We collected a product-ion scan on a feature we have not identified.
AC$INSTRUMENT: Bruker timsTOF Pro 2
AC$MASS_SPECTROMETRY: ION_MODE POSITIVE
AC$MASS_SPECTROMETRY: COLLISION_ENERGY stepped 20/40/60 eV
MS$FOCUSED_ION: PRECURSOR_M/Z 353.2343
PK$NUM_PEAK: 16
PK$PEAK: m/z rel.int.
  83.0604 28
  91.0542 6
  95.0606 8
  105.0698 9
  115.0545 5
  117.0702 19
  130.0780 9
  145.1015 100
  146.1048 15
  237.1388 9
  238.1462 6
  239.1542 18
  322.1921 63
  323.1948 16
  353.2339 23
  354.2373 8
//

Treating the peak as [M+H]+ leaves a neutral of 353.2343 - 1.0073 = 352.2270 Da.
Of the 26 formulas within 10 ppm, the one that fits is C21H28N4O (+2.0 ppm, RDBE 10).
My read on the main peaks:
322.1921 C20H24N3O+, loss of methylamine (CH5N)
239.1542 C16H19N2+, loss of C5H10N2O
237.1388 C16H17N2+, loss of C5H12N2O
145.1015 C11H13+, loss of C10H16N4O
130.0780 C10H10+, loss of C11H19N4O
117.0702 C9H9+, loss of C12H20N4O
105.0698 C8H9+, loss of C13H20N4O
95.0606 C5H7N2+, loss of C16H22N2O
83.0604 C4H7N2+, loss of C17H22N2O
Rough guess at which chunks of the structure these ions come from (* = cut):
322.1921 *C(=O)CCC(NCc1ccc2c(c1)CCCC2)C(*)c1nccn1C
145.1015 *Cc1ccc2c(c1)CCCC2
130.0780 *c1ccc2c(c1)CCCC2
95.0606 *C(*)c1nccn1C
These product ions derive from CN1C(=O)CCC(NCc2ccc3c(c2)CCCC3)C1c1nccn1C, molecular formula C21H28N4O.
